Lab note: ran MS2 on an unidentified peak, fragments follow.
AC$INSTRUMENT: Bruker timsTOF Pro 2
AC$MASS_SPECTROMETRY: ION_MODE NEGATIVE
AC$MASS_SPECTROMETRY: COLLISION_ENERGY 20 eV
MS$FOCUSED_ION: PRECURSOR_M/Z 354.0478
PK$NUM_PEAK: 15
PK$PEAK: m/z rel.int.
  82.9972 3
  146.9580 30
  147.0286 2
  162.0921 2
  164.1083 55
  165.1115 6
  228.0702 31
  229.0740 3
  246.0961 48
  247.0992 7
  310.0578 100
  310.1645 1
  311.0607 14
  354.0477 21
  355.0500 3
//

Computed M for [M-H]-: 354.0478 + 1.0073 = 355.0551
Within 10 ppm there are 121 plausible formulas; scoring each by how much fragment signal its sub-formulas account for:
C8H19Cl2N3O8 +0.4 ppm, 61%
C9H16F3NO8S +0.6 ppm, 60%
C15H17NO5S2 +0.7 ppm, 88%
C10H18ClN5O3S2 +3.1 ppm, 74%
Final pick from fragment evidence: C15H17NO5S2, at +0.7 ppm, RDBE 8.
The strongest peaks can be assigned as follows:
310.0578 C14H16NO3S2-, loss of carbon dioxide (CO2)
228.0702 C10H14NO3S-, loss of C5H2O2S
164.1083 C10H14NO-, loss of C5H2O4S2
146.9580 C4H3O2S2-, loss of C11H13NO3
82.9972 C4H3S-, loss of C11H13NO5S
Here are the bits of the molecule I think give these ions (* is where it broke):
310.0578 *c1csc(S(=O)(=O)N(CC(C)C)c2cccc(O)c2)c1
228.0702 *S(=O)(=O)N(CC(C)C)c1cccc(O)c1
164.1083 *N(CC(C)C)c1cccc(O)c1
146.9580 *c1csc(S(*)(=O)=O)c1
Top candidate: 5-[(3-hydroxyphenyl)(2-methylpropyl)sulfamoyl]thiophene-3-carboxylic acid, C15H17NO5S2, SMILES c1(S(=O)(=O)N(CC(C)C)c2cccc(O)c2)cc(C(=O)O)cs1
